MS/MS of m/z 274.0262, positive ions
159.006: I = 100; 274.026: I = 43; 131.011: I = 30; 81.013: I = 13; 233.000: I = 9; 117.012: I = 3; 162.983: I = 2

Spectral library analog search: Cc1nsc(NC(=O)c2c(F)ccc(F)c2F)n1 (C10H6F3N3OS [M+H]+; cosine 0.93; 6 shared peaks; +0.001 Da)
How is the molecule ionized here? [M+H]+
Assigned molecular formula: C10H6F3N3OS
Proposed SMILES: c1(F)cc(F)cc(F)c1C(=O)Nc1nc(C)ns1
Instrument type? Bruker timsTOF Pro 2
Energy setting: stepped 20/40/60 eV
CCS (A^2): 149.5
